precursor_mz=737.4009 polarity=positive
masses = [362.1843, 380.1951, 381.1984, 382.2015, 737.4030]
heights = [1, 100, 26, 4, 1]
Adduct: [2M+Na]+
Formula: C20H27N3O3
Precursor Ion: C40H54N6NaO6+
Instrument: Bruker timsTOF Pro 2
Collision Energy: stepped 20/40/60 eV
Ccs: 269.4
